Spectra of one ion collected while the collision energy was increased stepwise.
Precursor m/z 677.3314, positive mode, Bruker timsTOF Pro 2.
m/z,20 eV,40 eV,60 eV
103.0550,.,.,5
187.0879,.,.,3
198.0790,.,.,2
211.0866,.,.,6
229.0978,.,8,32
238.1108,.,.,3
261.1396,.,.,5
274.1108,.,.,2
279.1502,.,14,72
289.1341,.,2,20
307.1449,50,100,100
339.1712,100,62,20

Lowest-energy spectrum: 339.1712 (C20H23N2O3+) on top. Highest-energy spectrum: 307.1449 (C19H19N2O2+) on top.
1. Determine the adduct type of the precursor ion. [2M+H]+
2. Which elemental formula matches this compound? C20H22N2O3
3. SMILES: c1cccc(C(C)(OC)C(=O)Nc2ccc3c(c2)CCCC(=O)N3)c1
